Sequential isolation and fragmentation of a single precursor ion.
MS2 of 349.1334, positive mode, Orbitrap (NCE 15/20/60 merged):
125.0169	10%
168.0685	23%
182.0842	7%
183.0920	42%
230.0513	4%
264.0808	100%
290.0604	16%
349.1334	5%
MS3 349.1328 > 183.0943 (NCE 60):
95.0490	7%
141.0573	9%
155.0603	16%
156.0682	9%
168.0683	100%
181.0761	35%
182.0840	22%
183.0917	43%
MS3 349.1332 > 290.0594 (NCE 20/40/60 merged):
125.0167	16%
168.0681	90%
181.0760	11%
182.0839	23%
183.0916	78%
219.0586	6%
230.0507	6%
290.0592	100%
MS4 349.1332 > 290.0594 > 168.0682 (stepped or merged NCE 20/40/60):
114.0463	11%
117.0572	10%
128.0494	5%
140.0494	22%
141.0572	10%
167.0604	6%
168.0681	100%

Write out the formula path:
C16H21N4O3S+ -(C3H9N)-> C13H12N3O3S+ -(C2H4NO3S)-> C11H8N2+
Which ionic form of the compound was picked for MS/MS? [M+H]+. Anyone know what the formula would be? C16H20N4O3S. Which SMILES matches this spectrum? C(C)(C)NC(=O)NS(=O)(=O)c1cnccc1Nc1cccc(C)c1. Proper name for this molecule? Torasemide.
